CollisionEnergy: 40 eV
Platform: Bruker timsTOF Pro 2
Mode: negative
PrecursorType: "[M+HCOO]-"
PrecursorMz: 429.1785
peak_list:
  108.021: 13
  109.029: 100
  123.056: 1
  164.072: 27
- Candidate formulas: C20H24N4O4 (+1.4 ppm), C10H28N10O2S2 (-9.1 ppm), C15H27ClF6N2 (+9.4 ppm); 83 CHNOPSFCl formulas within 10 ppm
- Empirical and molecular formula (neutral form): C20H24N4O4
- Exercise: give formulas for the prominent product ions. 164.072 C9H10NO2-; 109.029 C6H5O2-
- 2D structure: O=C(NCc1cccnc1N1CCOCC1)NCC1COc2ccccc2O1
